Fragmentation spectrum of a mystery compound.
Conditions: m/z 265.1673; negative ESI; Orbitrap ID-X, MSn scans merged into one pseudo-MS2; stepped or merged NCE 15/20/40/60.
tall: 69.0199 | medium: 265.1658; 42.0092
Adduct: [M-H]-
Formula: C13H22N4O2
Smiles: CC(C)(C)C1CCC(CC(=O)O)(n2cnnn2)CC1
